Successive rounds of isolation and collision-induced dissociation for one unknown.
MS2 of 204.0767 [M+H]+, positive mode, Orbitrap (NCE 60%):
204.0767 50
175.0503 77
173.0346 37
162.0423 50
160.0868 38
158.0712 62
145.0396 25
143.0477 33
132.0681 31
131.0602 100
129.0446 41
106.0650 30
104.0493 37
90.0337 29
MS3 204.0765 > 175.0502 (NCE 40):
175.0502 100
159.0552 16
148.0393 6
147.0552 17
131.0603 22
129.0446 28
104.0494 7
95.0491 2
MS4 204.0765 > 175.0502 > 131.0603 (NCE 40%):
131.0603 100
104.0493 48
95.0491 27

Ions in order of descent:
C10H10N3O2+ -(CH3N)-> C9H7N2O2+ -(CO2)-> C8H7N2+
What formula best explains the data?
C10H9N3O2
Enter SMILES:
CNc1ncnc2cc(C(=O)O)ccc12
